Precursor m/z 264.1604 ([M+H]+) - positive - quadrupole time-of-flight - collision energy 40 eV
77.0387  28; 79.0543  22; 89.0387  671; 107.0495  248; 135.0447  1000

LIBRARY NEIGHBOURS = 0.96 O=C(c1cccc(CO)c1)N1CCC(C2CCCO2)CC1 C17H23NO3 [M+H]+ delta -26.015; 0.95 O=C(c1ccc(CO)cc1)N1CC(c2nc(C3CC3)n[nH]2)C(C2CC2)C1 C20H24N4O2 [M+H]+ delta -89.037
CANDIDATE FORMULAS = C8H21N7OS (+1.1 ppm), C15H21NO3 (+3.7 ppm), C13H18FN5 (-5.7 ppm), C10H22ClN5O (+7.0 ppm); 9 CHNOPSFCl formulas within 10 ppm
FORMULA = C15H21NO3
FRAGMENTS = 135.0447 C8H7O2+, 107.0495 C7H7O+, 89.0387 C7H5+
DIAGNOSTIC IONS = 77.0387 = phenyl
GROUPS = amide; alcohol; methoxy; benzene ring
SMILES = COC1CCCN(C(=O)c2cccc(CO)c2)CC1
